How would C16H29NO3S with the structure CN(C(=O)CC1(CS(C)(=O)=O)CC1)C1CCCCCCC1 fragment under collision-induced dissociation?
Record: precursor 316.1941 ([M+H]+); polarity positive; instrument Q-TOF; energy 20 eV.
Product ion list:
69.070:5[C5H9+] 111.118:6[C8H15+] 126.092:26[C7H12NO+] 142.160:2[C9H20N+] 147.048:9[C6H11O2S+] 175.043:20[C7H11O3S+] 206.085:100[C8H16NO3S+] 208.083:7 236.201:5[C15H26NO+] 316.194:62[C16H30NO3S+]
